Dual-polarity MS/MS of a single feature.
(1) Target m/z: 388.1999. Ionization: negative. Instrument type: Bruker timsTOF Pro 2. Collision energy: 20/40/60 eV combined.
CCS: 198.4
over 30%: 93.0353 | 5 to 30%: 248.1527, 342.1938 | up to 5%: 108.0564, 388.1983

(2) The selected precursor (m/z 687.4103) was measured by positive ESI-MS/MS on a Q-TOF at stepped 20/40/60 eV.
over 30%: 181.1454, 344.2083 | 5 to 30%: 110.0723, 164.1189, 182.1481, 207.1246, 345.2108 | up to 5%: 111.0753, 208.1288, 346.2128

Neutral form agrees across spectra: 343.2017 from 388.1999 as [M+HCOO]-, 343.2015 from 687.4103 as [2M+H]+.
{"formula": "C18H25N5O2", "fragments": "from the [2M+H]+ precursor, 344.2083 C18H26N5O2+; 207.1246 C10H15N4O+; 181.1454 C9H17N4+; 164.1189 C9H14N3+; 110.0723 C5H8N3+", "smiles": "CC(C)C(NC(=O)NCCOc1ccccc1)c1nnc2n1CCC2", "name": "3-(2-methyl-1-{5H,6H,7H-pyrrolo[2,1-c][1,2,4]triazol-3-yl}propyl)-1-(2-phenoxyethyl)urea"}
